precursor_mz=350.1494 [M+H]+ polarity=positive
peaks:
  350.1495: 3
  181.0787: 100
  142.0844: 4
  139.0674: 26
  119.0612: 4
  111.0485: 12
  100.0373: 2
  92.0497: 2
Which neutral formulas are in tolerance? C15H19F4N3O2 (+2.2 ppm), C13H27F3NO2PS (-8.9 ppm), C16H25ClFNO4 (-10.0 ppm); 65 CHNOPSFCl formulas within 10 ppm. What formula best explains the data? C15H19F4N3O2. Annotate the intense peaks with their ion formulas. 142.0844 C5H11F3N+. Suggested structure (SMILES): CC(=O)Nc1ccc(F)c(NCC(=O)N(CC(F)(F)F)C(C)C)c1. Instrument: Bruker timsTOF Pro 2. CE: stepped 20/40/60 eV. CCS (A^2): 174.7.
